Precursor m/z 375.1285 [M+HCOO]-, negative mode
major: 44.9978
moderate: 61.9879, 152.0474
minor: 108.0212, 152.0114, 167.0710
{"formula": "C15H22O8", "precursor_ion": "C16H23O10-", "fragments": "152.0474 C8H8O3-, 44.9978 CHO2-", "np_class": "Shikimates and Phenylpropanoids / Phenylethanoids (C6-C2)", "name": "Homovanillyl alcohol 4-O-glucoside", "smiles": "COc1cc(CCO)ccc1OC1OC(CO)C(O)C(O)C1O", "instrument": "Orbitrap ID-X", "collision_energy": "60% (normalized)"}
